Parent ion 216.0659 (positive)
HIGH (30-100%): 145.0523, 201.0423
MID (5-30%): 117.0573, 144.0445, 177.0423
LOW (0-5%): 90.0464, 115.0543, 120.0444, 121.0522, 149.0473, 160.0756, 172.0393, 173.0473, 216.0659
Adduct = [M+H]+
Formula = C12H9NO3
Fragments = 201.0423 C11H7NO3+; 173.0473 C10H7NO2+
Smiles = COc1c2ccoc2nc2c(O)cccc12
Name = Robustine
Main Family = Rutaceae
Instrument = Orbitrap ID-X
Collision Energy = NCE 60%
